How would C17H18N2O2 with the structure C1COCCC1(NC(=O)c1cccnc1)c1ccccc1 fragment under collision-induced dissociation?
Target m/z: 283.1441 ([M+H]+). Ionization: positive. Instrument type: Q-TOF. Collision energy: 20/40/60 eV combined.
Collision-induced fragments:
m/z|Abund|assignment
78.035|105|C5H4N+
80.050|261|C5H6N+
91.055|27|C7H7+
96.045|26|C5H6NO+
106.030|27|C6H4NO+
123.056|1000|C6H7N2O+
283.145|342|C17H19N2O2+
